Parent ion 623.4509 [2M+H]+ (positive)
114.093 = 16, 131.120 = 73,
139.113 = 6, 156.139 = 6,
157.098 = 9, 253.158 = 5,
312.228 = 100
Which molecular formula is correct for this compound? C16H29N3O3
Which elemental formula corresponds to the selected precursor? C32H59N6O6+
Top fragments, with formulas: 312.228 C16H30N3O3+; 157.098 C7H13N2O2+; 139.113 C9H15O+; 131.120 C6H15N2O+; 114.093 C6H12NO+
Please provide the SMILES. C1CCC2(CCOCC2)C1NC(=O)NCCC(=O)NCCC
Which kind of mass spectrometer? Bruker timsTOF Pro 2
CE: stepped 20/40/60 eV
Collision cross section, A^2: 249.5
